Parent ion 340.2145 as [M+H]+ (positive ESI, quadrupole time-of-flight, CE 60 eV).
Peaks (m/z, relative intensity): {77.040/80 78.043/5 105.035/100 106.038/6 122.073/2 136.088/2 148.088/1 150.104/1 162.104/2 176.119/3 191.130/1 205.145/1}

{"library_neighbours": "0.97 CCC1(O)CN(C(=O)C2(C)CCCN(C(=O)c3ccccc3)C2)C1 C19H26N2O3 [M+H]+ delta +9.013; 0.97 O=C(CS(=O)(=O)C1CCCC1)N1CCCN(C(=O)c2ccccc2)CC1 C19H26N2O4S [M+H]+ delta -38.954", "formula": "C19H25N5O", "fragments": "105.035 C7H5O+, 77.040 C6H5+", "rdbe": "10", "groups": "amide, secondary amine, benzene ring, piperidine, piperazine, pyrazole", "smiles": "O=C(c1ccccc1)N1CCCC(c2cc(N3CCNCC3)[nH]n2)C1"}
